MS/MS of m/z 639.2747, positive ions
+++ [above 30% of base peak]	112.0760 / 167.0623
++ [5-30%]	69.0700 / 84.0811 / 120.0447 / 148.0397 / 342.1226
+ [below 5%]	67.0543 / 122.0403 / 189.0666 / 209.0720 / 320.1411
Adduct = [2M+H]+
Neutral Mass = 319.1332
Formula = C16H18FN3O3
Fragments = 209.0720 C10H10FN2O2+, 148.0397 C8H6NO2+, 120.0447 C7H6NO+, 112.0760 C6H10NO+, 84.0811 C5H10N+, 69.0700 C5H9+, 67.0543 C5H7+
Smiles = O=C1CCCCC(Cc2nc(COc3ccccc3F)no2)N1
Instrument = Bruker timsTOF Pro 2
Collision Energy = 60 eV
Ccs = 234.1
